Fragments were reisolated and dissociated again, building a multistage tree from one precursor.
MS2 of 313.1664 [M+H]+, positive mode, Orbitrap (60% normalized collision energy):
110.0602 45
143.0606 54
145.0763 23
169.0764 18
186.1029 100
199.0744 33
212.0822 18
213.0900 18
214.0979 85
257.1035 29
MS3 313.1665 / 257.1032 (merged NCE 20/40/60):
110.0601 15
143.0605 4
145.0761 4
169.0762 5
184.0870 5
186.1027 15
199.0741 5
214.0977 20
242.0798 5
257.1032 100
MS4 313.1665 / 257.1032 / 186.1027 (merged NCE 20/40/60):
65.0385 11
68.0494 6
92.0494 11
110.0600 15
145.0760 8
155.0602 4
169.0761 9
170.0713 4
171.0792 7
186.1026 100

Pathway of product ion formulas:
C17H21N4O2+, minus C4H8 gives C13H13N4O2+, minus C2HNO2 gives C11H12N3+
Q: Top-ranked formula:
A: C17H20N4O2
Q: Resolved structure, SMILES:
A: CCC(C)NC(=O)c1cc2c(=O)n3cccc(C)c3nc2n1C
